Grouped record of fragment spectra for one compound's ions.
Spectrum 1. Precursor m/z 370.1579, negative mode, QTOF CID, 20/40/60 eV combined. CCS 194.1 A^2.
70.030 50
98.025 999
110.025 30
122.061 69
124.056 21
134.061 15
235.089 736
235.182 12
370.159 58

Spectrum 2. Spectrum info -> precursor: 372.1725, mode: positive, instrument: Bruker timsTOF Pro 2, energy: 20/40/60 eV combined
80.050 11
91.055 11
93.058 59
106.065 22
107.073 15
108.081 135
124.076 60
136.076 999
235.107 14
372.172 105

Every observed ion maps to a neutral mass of 371.1652 from 370.1579 as [M-H]-; 371.1652 from 372.1725 as [M+H]+.
FORMULA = C20H22FN3O3
FRAGMENTS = from the [M-H]- precursor, 235.089 C12H12FN2O2-, 122.061 C7H8NO-, 98.025 C4H4NO2-, 70.030 C3H4NO-
SMILES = c1c(N2CC(C(=O)NCc3c(C)cc(C)[nH]c3=O)CC2=O)ccc(C)c1F
